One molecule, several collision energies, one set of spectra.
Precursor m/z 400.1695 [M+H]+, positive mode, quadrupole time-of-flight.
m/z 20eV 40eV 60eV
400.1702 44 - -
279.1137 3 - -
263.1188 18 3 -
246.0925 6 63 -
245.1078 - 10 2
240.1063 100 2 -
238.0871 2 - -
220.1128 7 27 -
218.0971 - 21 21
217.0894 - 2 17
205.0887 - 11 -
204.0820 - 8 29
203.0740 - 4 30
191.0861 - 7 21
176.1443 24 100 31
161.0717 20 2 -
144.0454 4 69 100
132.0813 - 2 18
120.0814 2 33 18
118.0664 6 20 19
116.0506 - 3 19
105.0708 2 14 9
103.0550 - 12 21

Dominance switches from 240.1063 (C12H18NO2S+) to 144.0454 (C9H6NO+) across the collision energy range.
Question: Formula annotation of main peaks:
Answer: 263.1188 C17H15N2O+, 246.0925 C17H12NO+, 240.1063 C12H18NO2S+, 161.0717 C9H9N2O+, 144.0454 C9H6NO+, 132.0813 C9H10N+, 120.0814 C8H10N+, 118.0664 C8H8N+
Question: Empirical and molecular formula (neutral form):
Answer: C21H25N3O3S
Question: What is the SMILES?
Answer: CCN(CC)S(=O)(=O)c1ccc(C(C)NC(=O)c2cc3ccccc3[nH]2)cc1
